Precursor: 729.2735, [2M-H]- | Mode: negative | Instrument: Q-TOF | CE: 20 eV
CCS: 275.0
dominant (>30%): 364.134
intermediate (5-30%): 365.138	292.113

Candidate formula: C17H23N3O4S
Composition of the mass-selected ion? C34H45N6O8S2-
Main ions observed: 364.134 C17H22N3O4S-
